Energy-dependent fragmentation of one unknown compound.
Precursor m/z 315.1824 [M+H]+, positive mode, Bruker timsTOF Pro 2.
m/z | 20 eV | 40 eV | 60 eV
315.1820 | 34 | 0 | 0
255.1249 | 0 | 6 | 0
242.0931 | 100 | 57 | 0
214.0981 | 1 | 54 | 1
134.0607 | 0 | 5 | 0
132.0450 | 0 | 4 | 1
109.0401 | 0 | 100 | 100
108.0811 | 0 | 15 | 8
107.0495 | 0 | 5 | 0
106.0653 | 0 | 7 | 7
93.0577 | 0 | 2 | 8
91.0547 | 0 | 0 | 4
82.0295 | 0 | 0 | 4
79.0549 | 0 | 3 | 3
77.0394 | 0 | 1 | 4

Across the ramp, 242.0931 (C13H12N3O2+) is the base peak at the low end and 109.0401 (C5H5N2O+) at the high end.
Formula: C17H22N4O2
Smiles: Cc1ccc(NC(=O)c2cn[nH]c2C)cc1C(=O)N(C)C(C)C
